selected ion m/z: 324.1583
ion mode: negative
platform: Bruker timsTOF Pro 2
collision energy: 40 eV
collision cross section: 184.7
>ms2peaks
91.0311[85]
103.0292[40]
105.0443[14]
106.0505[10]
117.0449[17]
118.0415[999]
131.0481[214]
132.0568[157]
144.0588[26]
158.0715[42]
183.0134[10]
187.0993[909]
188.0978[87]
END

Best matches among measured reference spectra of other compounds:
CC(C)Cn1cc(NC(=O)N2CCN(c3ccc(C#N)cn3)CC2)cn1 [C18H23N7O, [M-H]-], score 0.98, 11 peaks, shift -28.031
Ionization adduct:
[M-H]-
Molecular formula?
C16H19N7O
Annotated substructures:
nitrile, urea, pyridine, piperazine, pyrazole
Top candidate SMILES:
Cn1nccc1CNC(=O)N1CCN(c2ccc(C#N)cn2)CC1
